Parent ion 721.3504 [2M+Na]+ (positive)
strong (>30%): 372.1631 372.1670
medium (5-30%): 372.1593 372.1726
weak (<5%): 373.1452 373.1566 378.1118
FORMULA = C21H23N3O2
INSTRUMENT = Bruker timsTOF Pro 2
COLLISION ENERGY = 40 eV
CCS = 271.8
